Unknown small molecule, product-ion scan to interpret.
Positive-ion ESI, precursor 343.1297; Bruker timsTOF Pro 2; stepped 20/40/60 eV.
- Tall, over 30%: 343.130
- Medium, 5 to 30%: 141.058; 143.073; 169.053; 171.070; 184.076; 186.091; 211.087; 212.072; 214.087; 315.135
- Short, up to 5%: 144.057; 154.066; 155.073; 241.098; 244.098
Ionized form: [M+H]+
Annotate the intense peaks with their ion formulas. 214.087 C13H12NO2+; 212.072 C13H10NO2+; 184.076 C12H10NO+
Which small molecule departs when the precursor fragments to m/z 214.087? C5H7NO3
Molecular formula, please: C18H18N2O5
What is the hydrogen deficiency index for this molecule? 11
Key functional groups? carboxylic acid, amide, methoxy, benzene ring, pyridine, morpholine
Which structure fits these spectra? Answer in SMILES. COc1ccc(-c2cncc(C(=O)N3CCOC(C(=O)O)C3)c2)cc1
